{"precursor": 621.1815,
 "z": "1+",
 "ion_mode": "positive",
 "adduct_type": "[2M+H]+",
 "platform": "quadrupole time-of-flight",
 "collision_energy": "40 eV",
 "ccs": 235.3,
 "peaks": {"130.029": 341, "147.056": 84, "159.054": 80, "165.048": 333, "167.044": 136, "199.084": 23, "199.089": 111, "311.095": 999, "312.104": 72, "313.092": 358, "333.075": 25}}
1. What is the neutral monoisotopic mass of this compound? 310.0873
2. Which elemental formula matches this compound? C18H15ClN2O
3. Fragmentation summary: 311.095 C18H16ClN2O+, 165.048 C10H10Cl+, 130.029 C8H4NO+
4. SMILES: N#Cc1cccc(C(=O)N2CCCC2c2ccc(Cl)cc2)c1
